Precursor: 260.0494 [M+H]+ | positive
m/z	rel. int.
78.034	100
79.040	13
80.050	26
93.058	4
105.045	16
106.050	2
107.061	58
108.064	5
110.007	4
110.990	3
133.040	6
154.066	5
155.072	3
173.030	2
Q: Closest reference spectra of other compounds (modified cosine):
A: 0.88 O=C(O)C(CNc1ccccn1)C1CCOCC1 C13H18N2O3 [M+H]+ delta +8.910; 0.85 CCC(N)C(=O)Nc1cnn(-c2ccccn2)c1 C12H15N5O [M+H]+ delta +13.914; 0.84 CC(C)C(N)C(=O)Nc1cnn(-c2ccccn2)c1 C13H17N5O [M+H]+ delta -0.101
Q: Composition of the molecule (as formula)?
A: C12H9N3O2S
Q: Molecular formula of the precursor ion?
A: C12H10N3O2S+
Q: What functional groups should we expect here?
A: pyridine; thiophene
Q: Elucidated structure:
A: c1cccnc1Cn1nc(-c2cccs2)oc1=O
Q: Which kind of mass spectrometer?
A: Bruker timsTOF Pro 2
Q: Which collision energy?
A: 40 eV
Q: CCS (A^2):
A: 155.2
